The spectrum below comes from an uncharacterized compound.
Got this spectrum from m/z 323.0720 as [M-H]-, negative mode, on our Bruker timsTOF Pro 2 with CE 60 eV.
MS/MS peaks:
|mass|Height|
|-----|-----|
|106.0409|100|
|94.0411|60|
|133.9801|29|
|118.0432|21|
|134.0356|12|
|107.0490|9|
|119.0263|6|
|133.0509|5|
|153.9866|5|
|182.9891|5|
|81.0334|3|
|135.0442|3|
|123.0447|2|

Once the [M-H]- adduct is accounted for, M = 323.0720 + 1.0073 = 324.0793 Da.
Mass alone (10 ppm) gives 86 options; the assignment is C14H14ClFN4O2, error +1.1 ppm, RDBE 9.
Candidate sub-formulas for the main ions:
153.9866 C7H2ClFN-, loss of C7H11N3O2
134.0356 C6H4N3O-, loss of C8H9ClFNO
133.9801 C7HClN-, loss of C7H12FN3O2
133.0509 C6H5N4-, loss of C8H8ClFO2
106.0409 C5H4N3-, loss of C9H9ClFNO2
94.0411 C4H4N3-, loss of C10H9ClFNO2
81.0334 C5H5O-, loss of C9H8ClFN4O
Fragment-to-structure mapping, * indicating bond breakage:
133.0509 *C1CC(c2ncn[nH]2)N(*)C1
94.0411 *CC(*)c1ncn[nH]1
The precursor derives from 5-[(2S,4R)-1-(3-chloro-5-fluorobenzoyl)-4-methoxypyrrolidin-2-yl]-1H-1,2,4-triazole (C14H14ClFN4O2), SMILES COC1CC(c2ncn[nH]2)N(C(=O)c2cc(F)cc(Cl)c2)C1.
